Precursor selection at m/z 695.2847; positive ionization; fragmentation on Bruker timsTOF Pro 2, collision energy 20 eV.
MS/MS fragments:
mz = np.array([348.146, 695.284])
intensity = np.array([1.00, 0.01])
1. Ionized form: [2M+H]+
2. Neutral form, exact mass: 347.1382
3. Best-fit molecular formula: C19H17N5O2
4. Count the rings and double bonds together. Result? 14
